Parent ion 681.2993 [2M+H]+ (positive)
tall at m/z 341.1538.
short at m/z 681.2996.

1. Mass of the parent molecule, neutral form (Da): 340.1457
2. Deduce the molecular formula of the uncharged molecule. C16H24N2O4S
3. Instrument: Bruker timsTOF Pro 2
4. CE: 20 eV
5. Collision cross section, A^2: 252.4
